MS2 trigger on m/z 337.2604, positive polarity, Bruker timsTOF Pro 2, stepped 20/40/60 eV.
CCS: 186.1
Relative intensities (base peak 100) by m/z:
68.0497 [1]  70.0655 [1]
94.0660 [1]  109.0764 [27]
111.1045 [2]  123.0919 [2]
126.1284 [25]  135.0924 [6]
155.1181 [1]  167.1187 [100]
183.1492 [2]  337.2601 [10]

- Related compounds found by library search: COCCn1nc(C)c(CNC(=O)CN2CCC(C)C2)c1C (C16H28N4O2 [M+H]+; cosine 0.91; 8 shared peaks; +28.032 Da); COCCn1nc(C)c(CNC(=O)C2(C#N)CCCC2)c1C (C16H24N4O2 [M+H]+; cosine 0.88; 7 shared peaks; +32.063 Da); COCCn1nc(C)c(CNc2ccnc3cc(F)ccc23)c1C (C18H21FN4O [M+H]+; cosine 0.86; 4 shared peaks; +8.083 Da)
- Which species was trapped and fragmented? [M+H]+
- Calc. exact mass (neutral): 336.2525
- Molecular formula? C18H32N4O2
- m/z 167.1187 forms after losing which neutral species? C9H18N2O
- Molecular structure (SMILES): COCCn1nc(C)c(CNC(=O)C(C(C)C)N2CCCC2)c1C
